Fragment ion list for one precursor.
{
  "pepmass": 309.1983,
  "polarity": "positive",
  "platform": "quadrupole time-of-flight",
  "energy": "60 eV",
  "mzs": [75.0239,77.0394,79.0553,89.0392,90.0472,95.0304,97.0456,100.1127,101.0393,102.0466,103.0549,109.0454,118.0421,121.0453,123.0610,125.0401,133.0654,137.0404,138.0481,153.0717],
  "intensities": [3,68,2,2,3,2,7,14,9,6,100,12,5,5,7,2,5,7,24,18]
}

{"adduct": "[M+H]+", "formula": "C17H25FN2O2", "smiles": "COc1cccc(F)c1C(C)NCC(=O)N1CCCC(C)C1"}
